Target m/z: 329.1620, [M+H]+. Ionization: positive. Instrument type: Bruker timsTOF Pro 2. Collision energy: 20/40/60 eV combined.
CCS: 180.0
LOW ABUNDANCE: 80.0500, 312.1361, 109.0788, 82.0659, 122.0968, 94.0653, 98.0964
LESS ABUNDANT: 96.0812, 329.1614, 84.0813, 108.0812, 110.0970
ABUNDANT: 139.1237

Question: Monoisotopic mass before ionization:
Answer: 328.1535
Question: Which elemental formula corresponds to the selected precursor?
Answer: C17H21N4O3+
Question: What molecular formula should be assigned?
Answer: C17H20N4O3
Question: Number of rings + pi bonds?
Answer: 10
Question: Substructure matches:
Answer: secondary amine, tertiary amine, benzene ring, pyrrolidine
Question: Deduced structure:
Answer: N1(Cc2nc(-c3ccc4c(c3)OCO4)no2)CCCC12CCNC2
